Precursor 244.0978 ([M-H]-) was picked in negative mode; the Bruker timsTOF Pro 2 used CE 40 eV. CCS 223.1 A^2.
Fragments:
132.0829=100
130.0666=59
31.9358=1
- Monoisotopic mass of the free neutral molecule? 245.1052
- Based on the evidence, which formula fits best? C14H15NO3
- How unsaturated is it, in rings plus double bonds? 8
- What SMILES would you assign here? Cc1cccc2c1CCN2C(=O)C1(C(=O)O)CC1
